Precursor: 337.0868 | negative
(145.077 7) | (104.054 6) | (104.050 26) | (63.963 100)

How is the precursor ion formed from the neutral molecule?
[M-H]-
Formulas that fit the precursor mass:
C10H17Cl2FN8 (+1.0 ppm), C15H18N2O5S (+1.3 ppm), C14H20ClFO6 (+2.5 ppm), C14H23ClO5S (-4.1 ppm), C11H9F3N10 (-6.8 ppm); 95 CHNOPSFCl formulas within 10 ppm
What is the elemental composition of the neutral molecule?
C15H18N2O5S
Compound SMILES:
O=C(O)C1CCCN1C(=O)c1ccc(N2CCCS2(=O)=O)cc1
Instrument:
Bruker timsTOF Pro 2
Which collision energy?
60 eV
Collision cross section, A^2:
184.6
